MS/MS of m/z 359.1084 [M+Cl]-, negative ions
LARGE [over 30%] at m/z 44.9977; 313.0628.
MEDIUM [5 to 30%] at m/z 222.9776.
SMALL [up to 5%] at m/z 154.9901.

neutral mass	324.1386
formula	C18H17FN4O
instrument	Orbitrap ID-X
collision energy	20% (normalized)
